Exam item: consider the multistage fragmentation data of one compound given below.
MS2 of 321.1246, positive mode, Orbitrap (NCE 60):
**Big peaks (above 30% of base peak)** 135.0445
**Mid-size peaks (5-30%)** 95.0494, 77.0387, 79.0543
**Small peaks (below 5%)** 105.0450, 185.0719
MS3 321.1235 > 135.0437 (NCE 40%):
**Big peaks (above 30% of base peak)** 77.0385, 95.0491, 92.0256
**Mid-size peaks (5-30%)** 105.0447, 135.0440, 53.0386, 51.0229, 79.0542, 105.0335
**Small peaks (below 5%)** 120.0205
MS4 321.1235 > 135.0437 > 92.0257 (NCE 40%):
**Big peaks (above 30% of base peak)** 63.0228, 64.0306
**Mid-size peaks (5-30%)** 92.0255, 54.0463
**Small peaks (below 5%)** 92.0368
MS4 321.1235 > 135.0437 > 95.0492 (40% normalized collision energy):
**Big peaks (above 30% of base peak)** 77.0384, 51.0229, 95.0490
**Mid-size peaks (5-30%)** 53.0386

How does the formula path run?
C19H17N2O3+ -(C11H10N2O)-> C8H7O2+ -(C2H3O)-> C6H4O+
C19H17N2O3+ -(C11H10N2O)-> C8H7O2+ -(C2O)-> C6H7O+
- Note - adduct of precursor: [M+H]+
- Formula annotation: C19H16N2O3
- SMILES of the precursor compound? COc1ccccc1C(=O)N1CCn2c1cc1ccccc1c2=O
